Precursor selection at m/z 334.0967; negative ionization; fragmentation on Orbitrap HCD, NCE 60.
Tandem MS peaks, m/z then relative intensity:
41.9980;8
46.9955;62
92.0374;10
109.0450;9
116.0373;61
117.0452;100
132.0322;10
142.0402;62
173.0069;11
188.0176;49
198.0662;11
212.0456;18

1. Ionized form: [M-H]-
2. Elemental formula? C14H17N5O3S
3. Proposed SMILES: c1cc(-n2cnnn2)ccc1C(=O)NC(CCSC)C(=O)OC
